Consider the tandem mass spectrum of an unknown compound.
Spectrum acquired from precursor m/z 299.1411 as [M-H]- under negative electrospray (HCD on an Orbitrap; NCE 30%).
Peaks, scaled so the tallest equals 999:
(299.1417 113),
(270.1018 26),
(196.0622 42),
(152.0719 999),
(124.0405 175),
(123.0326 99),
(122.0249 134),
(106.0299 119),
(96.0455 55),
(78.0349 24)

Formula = C17H20N2O3
Smiles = CCOc1cn(C)c(C(=O)Nc2ccccc2CC)cc1=O
